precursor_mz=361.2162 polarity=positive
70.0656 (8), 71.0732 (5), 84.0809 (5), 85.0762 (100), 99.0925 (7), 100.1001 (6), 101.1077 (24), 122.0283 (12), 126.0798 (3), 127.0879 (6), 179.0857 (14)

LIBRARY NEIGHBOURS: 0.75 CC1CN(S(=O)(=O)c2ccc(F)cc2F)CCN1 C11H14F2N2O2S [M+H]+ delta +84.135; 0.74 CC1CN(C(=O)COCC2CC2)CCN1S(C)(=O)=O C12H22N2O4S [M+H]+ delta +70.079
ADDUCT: [M+H]+
NEUTRAL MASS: 360.2083
FORMULA: C17H32N2O4S
SMILES: C1(C)CCCC(OC(CC)C(=O)N2CCN(S(C)(=O)=O)C(C)C2)C1
NAME: 1-[(3S)-4-methanesulfonyl-3-methylpiperazin-1-yl]-2-[(3-methylcyclohexyl)oxy]butan-1-one
INSTRUMENT: Bruker timsTOF Pro 2
COLLISION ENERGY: 60 eV
CCS: 187.0
